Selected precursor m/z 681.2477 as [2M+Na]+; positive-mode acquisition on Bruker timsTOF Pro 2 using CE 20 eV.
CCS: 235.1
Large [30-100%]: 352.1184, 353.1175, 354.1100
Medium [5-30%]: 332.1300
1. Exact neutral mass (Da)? 329.1295
2. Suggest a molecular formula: C18H20ClN3O
